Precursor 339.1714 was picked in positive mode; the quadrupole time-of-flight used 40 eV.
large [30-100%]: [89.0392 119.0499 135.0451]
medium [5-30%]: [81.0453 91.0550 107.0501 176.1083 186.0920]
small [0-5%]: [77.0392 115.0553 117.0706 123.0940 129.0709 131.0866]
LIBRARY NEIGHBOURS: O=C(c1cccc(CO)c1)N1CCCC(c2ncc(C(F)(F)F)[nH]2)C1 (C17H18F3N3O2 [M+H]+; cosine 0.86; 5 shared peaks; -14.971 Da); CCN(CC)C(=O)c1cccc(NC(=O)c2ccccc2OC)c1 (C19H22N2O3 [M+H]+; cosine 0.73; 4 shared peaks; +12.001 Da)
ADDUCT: [M+H]+
CANDIDATE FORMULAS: C14H28Cl2N4O (+0.3 ppm), C17H29ClF2S (-1.6 ppm), C20H22N2O3 (+3.2 ppm), C10H20F2N8O3 (+4.4 ppm); 44 CHNOPSFCl formulas within 10 ppm
FORMULA: C20H22N2O3
FRAGMENTS: 135.0451 C8H7O2+, 119.0499 C8H7O+, 89.0392 C7H5+
SMILES: CN1C(=O)CC(CNC(=O)c2cccc(CO)c2)C1c1ccccc1
